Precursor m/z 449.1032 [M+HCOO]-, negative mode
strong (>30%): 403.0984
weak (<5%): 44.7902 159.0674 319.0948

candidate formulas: C20H16N6O2S (-1.4 ppm), C14H19Cl2FN8O (+1.7 ppm), C15H24F3O5PS (+3.9 ppm); 102 CHNOPSFCl formulas within 5 ppm
formula: C20H16N6O2S
fragments: 403.0984 C20H15N6O2S-; 319.0948 C16H11N6O2-
groups: amide, benzene ring, pyridine, thiophene, pyrazole
smiles: Nc1c(C(=O)Nc2cccc(NC(=O)c3cccs3)c2)cnn1-c1ccccn1
instrument: Orbitrap ID-X
collision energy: 20% (normalized)
